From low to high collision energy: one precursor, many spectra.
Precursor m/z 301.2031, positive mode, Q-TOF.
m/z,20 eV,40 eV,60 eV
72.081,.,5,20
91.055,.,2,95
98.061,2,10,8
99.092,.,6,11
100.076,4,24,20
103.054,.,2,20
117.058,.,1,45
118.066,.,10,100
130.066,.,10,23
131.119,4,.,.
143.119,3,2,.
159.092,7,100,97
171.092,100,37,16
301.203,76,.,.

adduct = [M+H]+
formula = C17H24N4O
smiles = Cc1ncc(CN2CC(O)C(N(C)C)C2)n1-c1ccccc1
